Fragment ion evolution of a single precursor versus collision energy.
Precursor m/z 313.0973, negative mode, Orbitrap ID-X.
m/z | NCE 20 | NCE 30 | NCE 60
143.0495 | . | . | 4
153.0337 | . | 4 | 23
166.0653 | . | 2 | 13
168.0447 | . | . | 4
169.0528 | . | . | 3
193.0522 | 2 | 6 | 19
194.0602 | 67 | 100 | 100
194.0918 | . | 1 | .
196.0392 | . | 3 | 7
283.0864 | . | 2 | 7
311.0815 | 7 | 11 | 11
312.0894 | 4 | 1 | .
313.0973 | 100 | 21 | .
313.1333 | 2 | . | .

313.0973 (C20H13N2O2-) rules the low-energy spectrum, and 194.0602 (C13H8NO-) rules the high-energy one.
{"adduct": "[M-H]-", "fragments": "194.0602 C13H8NO-; 193.0522 C13H7NO-; 166.0653 C12H8N-", "formula": "C20H14N2O2", "smiles": "O=C(Nc1ccccc1)c1ccc2noc(-c3ccccc3)c2c1"}
